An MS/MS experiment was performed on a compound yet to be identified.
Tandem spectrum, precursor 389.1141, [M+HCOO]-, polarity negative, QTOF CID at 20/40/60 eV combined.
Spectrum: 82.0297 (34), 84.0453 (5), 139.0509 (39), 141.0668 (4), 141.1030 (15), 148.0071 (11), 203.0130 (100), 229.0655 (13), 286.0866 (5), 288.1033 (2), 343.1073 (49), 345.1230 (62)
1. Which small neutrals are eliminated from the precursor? CH2O2 (formic acid from the adduct) to 343.1073
2. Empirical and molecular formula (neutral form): C13H20N4O5S
3. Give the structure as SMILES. CNC(=O)C1CCCCN1S(=O)(=O)c1cn(C)c(=O)n(C)c1=O
